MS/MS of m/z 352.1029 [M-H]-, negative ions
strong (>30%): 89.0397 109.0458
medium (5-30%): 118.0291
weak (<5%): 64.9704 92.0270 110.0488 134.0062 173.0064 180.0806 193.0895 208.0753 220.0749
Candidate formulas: C17H20FNO4S (+1.3 ppm), C12H15N7O6 (+5.1 ppm), C9H19ClF3N5O4 (+6.8 ppm); 82 CHNOPSFCl formulas within 10 ppm
Give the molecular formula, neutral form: C17H20FNO4S
Fragment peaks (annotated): 109.0458 C7H6F-, 89.0397 C7H5-, 64.9704 HO2S-
Mass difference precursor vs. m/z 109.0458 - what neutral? C10H13NO4S
What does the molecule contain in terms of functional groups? methoxy, sulfonamide, benzene ring, aryl fluoride
Inferred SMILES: C(COC)(NS(=O)(=O)c1cccc(C)c1F)c1cccc(OC)c1
Instrument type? Bruker timsTOF Pro 2
Energy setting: 60 eV
CCS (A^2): 176.6
